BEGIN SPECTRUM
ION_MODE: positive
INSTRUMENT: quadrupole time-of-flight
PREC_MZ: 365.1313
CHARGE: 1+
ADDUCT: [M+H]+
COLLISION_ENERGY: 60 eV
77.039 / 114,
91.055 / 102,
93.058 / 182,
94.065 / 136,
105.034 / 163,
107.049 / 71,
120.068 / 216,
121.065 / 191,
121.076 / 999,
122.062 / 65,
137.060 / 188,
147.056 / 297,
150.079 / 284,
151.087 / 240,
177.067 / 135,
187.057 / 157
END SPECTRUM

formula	C18H18F2N2O4
smiles	COc1ccc(CC(=O)Nc2cnc3c(c2)COCC3)cc1OC(F)F
name	2-[3-(difluoromethoxy)-4-methoxyphenyl]-N-{5H,7H,8H-pyrano[4,3-b]pyridin-3-yl}acetamide
